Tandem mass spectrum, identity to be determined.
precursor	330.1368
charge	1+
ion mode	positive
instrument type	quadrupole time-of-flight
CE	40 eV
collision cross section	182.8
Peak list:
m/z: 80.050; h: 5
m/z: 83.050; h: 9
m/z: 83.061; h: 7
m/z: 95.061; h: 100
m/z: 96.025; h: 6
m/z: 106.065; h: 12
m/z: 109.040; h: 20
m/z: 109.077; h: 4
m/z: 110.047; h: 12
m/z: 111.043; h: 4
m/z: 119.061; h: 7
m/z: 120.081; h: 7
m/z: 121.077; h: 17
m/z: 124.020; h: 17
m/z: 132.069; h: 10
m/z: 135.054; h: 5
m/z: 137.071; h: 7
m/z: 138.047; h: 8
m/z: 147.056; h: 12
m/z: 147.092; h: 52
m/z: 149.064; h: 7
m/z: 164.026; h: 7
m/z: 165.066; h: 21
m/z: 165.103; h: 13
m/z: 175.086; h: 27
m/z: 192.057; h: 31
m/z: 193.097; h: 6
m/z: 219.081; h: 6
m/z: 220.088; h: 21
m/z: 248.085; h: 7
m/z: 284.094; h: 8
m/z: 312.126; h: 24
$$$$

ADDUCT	[M+H]+
NEUTRAL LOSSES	H2O (water) to 312.126
FORMULA	C16H16FN5O2
NAME	3-fluoro-4-{5-[(2R,3R)-2-(1-methyl-1H-pyrazol-4-yl)oxan-3-yl]-1,3,4-oxadiazol-2-yl}pyridine
SMILES	Cn1cc(C2OCCCC2c2nnc(-c3ccncc3F)o2)cn1
